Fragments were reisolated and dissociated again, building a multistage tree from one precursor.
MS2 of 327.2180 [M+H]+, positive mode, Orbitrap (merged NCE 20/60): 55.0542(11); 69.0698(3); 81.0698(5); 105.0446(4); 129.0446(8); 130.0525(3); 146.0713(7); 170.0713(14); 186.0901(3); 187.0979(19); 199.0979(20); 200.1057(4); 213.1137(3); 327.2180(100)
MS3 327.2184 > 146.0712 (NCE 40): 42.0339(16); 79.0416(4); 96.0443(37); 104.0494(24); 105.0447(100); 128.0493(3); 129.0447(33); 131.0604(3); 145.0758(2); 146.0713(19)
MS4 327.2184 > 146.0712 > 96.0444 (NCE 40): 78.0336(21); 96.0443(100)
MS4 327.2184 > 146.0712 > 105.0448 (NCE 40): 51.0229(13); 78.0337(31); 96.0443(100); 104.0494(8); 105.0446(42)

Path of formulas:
C19H27N4O+ -(C11H19NO)-> C8H8N3+ -(C2H3N)-> C6H5N2+
Formula	C19H26N4O
Smiles	n1c(-c2ccccn2)cc(NCCC2CC(C)OC(C)C2)nc1C
